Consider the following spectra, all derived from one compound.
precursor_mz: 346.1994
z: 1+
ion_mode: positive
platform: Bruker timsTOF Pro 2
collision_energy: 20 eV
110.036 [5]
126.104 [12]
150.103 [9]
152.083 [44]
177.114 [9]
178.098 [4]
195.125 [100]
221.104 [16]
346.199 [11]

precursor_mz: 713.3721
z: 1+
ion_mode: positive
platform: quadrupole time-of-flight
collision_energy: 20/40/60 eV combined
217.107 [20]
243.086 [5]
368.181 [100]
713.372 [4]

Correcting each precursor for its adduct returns 345.1921 from 346.1994 as [M+H]+; 345.1914 from 713.3721 as [2M+Na]+.
{"formula": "C16H23N7O2", "fragments": "from the [2M+Na]+ precursor, 368.181 C16H23N7NaO2+, 243.086 C10H12N4NaO2+, 217.107 C11H13N4O+", "smiles": "CC(C)n1ccc(NC(=O)NC2CCCN(c3ccn(C)n3)C2=O)n1", "name": "1-[1-(1-methyl-1H-pyrazol-3-yl)-2-oxopiperidin-3-yl]-3-[1-(propan-2-yl)-1H-pyrazol-3-yl]urea"}
